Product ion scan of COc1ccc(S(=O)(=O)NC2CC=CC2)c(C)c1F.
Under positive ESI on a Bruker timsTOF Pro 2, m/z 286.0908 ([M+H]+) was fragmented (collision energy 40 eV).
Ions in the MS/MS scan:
Major, over 30%: 109.0453 / 139.0559 | Moderate, 5 to 30%: 77.0387 / 83.0294 / 91.0546 / 96.0374 / 105.0336 / 124.0324 / 155.0507 | Minor, up to 5%: 95.0290 / 123.0245 / 167.0628
